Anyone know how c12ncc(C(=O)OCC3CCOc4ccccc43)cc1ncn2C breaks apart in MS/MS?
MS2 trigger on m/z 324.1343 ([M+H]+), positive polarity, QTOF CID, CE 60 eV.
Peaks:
strong (>30%): 132.0562 134.0721 178.0615
medium (5-30%): 91.0554 93.0456 107.0612
CCS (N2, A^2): 178.3
